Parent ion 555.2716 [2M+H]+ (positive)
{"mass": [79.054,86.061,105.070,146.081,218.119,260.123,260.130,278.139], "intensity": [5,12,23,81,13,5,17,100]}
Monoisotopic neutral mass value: 277.1314. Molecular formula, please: C15H19NO4. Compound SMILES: CC(C(=O)N1CCOCC1CC(=O)O)c1ccccc1. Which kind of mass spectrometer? Bruker timsTOF Pro 2. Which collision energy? 40 eV. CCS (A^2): 221.7.
